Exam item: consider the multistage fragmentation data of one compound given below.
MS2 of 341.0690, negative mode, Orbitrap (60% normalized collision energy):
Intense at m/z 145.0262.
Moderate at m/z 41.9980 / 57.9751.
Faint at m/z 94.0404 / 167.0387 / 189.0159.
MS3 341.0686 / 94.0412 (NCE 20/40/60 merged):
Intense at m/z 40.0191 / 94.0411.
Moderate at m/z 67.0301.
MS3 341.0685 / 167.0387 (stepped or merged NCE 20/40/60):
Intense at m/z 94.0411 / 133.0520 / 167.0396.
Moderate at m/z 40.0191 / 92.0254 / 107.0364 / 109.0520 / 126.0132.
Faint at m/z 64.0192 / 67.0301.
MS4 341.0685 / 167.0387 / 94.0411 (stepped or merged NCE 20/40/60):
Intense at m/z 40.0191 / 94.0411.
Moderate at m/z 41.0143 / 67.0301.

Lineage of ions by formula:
C14H12F3N4OS-, minus C8H5F3O gives C6H7N4S-
1. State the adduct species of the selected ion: [M-H]-
2. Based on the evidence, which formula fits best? C14H13F3N4OS
3. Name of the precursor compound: N-[1-(5-Methyl-1,3,4-thiadiazol-2-yl)azetidin-3-yl]-2-(trifluoromethyl)benzamide
4. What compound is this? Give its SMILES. c1ccc(C(F)(F)F)c(C(=O)NC2CN(c3nnc(C)s3)C2)c1
